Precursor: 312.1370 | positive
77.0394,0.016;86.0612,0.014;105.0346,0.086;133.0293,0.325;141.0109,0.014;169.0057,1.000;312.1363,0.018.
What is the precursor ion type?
[M+H]+
Candidate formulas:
C16H22ClNO3 (+2.9 ppm), C14H24ClF2NS (+3.6 ppm), C12H26NO4PS (-7.4 ppm), C8H19FN7O3P (+8.4 ppm); 34 CHNOPSFCl formulas within 10 ppm
Formula:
C16H22ClNO3
Identify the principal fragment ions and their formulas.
169.0057 C8H6ClO2+, 133.0293 C8H5O2+, 105.0346 C7H5O+
Diagnostic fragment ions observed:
105.0346 = benzoyl
Identify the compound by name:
2-chloro-3-{[3-(2-methylpropoxy)pyrrolidin-1-yl]methyl}benzoic acid
Structural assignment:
C1C(OCC(C)C)CCN1Cc1cccc(C(=O)O)c1Cl
Instrument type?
Bruker timsTOF Pro 2
Energy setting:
40 eV
CCS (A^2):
175.1
